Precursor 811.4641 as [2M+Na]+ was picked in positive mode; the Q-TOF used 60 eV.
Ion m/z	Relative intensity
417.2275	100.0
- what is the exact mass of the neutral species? 394.2369
- Molecular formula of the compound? C23H30N4O2
- Rings/DBs: 11
